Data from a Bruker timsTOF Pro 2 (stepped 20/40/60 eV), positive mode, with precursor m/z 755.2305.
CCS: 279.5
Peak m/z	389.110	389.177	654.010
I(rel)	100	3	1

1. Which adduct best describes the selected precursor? [2M+Na]+
2. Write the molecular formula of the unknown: C18H17F3N2O3
3. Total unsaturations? 10
